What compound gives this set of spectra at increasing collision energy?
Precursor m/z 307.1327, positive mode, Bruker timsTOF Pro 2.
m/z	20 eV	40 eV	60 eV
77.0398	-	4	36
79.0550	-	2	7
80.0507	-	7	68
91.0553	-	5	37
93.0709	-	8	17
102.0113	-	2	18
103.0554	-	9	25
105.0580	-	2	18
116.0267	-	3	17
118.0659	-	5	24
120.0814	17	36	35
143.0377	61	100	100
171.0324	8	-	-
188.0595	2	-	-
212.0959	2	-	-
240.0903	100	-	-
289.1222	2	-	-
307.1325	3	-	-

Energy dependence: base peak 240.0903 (C11H15ClN3O+) at low CE -> 143.0377 (C6H8ClN2+) at high CE.
adduct	[M+H]+
fragments	240.0903 C11H15ClN3O+; 143.0377 C6H8ClN2+; 120.0814 C8H10N+; 118.0659 C8H8N+; 105.0580 C7H7N+; 103.0554 C8H7+; 93.0709 C7H9+; 91.0553 C7H7+
formula	C15H19ClN4O
smiles	Cc1nn(CC(=O)N2CCCC2c2ccc[nH]2)c(C)c1Cl
